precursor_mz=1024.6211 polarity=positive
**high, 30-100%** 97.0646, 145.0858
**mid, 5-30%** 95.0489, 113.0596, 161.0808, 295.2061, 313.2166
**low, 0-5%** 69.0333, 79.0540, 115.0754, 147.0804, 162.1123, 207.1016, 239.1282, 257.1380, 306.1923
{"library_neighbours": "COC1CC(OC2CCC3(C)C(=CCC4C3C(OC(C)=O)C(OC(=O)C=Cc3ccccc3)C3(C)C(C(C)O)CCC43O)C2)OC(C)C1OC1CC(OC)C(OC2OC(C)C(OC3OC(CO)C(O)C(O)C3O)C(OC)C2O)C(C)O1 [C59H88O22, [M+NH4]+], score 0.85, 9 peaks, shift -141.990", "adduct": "[M+NH4]+", "formula": "C54H86O17", "fragments": "313.2166 C21H29O2+, 239.1282 C13H19O4+, 207.1016 C12H15O3+, 161.0808 C7H13O4+, 145.0858 C7H13O3+, 113.0596 C6H9O2+, 97.0646 C6H9O+, 95.0489 C6H7O+", "class": "Steroids and steroid derivatives / Steroidal glycosides", "smiles": "CC=C(C)C(=O)OC1CC2C(CC=C3CC(OC4CC(OC)C(OC5CC(OC)C(OC6CC(OC)C(OC7CC(OC)C(O)C(C)O7)C(C)O6)C(C)O5)C(C)O4)CCC32C)C2(O)CCC(C(C)=O)C12C", "main_genus": "Hoodia", "instrument": "Orbitrap ID-X", "collision_energy": "NCE 20"}
